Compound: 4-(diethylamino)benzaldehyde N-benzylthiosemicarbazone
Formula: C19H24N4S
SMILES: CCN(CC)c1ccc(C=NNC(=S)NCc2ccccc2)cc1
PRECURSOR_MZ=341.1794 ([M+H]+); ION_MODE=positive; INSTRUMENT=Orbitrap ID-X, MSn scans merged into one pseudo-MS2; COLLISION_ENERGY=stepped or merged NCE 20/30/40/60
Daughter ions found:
65.0385:21 79.0541:8[C6H7+] 92.0494:14 95.0490:7 106.0650:17[C7H8N+] 119.0603:7[C7H7N2+] 120.0807:23[C8H10N+] 131.0603:50 133.0759:20 134.0963:8[C9H12N+] 146.0837:9[C9H10N2+] 147.0915:18[C9H11N2+] 148.0993:6[C9H12N2+] 149.1197:98[C10H15N+] 161.1072:43[C10H13N2+] 175.1229:47[C11H15N2+] 176.1306:100[C11H16N2+] 234.1058:100[C12H16N3S+] 341.1787:12[C19H25N4S+]
